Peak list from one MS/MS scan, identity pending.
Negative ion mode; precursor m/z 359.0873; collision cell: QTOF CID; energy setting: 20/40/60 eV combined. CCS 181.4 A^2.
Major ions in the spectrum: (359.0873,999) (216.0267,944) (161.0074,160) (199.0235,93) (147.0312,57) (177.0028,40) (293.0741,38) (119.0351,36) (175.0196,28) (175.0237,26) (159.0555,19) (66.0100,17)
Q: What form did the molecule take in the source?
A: [M-H]-
Q: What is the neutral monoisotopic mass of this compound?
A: 360.0946
Q: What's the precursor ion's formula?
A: C16H10F3N6O-
Q: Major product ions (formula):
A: 199.0235 C7H2F3N4-, 147.0312 C6H3N4O-, 119.0351 C5H3N4-
Q: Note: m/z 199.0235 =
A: C7H2F3N4-
Q: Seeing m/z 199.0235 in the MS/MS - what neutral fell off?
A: C9H8N2O
Q: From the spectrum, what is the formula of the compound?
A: C16H11F3N6O
Q: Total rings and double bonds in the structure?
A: 13
Q: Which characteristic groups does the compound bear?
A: benzene ring, pyrazole, pyrimidine, trifluoromethyl
Q: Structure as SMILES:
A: Cc1cc(Oc2ccc(-n3cccn3)cc2)n2nc(C(F)(F)F)nc2n1
